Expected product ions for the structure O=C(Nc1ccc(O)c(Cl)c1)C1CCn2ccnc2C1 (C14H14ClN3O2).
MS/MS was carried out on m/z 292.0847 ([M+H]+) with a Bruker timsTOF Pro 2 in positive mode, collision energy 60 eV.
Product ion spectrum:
MZ;I
78.0342;3
80.0492;4
81.0449;9
82.0529;5
94.0650;5
95.0607;3
106.0526;33
107.0617;2
119.0604;26
121.0764;100
142.0060;2
CCS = 170.2
